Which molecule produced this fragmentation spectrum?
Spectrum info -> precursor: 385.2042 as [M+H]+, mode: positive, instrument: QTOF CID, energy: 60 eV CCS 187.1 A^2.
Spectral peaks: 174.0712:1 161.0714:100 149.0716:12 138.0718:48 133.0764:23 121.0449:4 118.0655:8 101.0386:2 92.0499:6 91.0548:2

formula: C21H25FN4O2
smiles: CN(C)C(CNC(=O)CCn1c(=O)n(C)c2ccccc21)c1cccc(F)c1
